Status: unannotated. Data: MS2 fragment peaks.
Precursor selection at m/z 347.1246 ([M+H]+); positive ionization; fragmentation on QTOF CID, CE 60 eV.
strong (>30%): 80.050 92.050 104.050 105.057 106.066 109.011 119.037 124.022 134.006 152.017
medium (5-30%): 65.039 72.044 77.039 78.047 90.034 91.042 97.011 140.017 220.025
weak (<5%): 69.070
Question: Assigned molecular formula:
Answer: C15H20F2N2O3S
Question: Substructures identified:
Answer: amide, aniline nitrogen, benzene ring
Question: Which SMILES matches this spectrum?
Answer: O=C(CCNc1ccccc1S(=O)(=O)C(F)F)NC1CCCC1
